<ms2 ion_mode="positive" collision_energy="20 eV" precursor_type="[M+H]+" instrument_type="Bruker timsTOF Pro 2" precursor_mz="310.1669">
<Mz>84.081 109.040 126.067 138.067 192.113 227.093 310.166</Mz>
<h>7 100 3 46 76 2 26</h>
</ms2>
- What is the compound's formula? C17H19N5O
- Proposed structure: Cn1ccc(C(=O)N2CCC(Nc3ccccc3C#N)CC2)n1
- Assigned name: 2-{[1-(1-methyl-1H-pyrazole-3-carbonyl)piperidin-4-yl]amino}benzonitrile
